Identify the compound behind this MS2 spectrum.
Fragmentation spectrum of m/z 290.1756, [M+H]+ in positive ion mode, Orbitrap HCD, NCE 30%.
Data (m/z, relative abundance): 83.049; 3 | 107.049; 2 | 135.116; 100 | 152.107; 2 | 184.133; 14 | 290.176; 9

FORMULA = C17H23NO3
SMILES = COCc1ccc(C(=O)NC23CC4CC(CC(C4)C2)C3)o1
